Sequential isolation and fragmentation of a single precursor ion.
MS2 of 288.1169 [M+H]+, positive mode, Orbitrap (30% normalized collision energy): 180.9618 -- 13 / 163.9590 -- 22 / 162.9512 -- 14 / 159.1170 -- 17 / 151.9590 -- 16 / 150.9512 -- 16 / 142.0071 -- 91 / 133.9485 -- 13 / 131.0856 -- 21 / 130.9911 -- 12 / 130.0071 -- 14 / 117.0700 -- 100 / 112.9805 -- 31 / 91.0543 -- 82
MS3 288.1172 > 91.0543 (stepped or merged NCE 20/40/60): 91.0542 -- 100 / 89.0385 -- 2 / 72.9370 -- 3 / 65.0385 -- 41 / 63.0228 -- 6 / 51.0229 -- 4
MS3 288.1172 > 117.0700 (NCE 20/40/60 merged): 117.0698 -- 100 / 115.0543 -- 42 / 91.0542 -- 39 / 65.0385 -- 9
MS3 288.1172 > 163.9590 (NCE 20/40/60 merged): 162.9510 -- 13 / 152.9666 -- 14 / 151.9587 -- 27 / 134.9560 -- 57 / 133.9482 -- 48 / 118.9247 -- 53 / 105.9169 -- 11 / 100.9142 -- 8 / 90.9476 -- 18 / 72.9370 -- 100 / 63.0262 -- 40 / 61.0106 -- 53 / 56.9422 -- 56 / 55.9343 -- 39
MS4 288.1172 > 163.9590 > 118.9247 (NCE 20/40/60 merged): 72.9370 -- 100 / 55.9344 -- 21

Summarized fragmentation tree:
C15H18N3OS+ -(C8H11N3OS)-> C7H7+
C15H18N3OS+ -(C6H9N3OS)-> C9H9+
Formula	C15H17N3OS
Smiles	O=C(c1cnsn1)N1CCCC1CCc1ccccc1
